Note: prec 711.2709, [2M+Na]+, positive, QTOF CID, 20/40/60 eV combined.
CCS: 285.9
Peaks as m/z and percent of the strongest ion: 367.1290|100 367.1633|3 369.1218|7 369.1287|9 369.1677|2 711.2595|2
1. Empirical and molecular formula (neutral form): C18H21ClN4O
2. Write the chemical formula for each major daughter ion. 367.1290 C18H21ClN4NaO+
